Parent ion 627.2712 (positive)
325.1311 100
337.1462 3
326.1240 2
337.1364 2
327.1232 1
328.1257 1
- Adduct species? [2M+Na]+
- Predicted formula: C12H22N4O3S
- Which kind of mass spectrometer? Bruker timsTOF Pro 2
- Which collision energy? 20 eV
- Collision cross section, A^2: 244.5
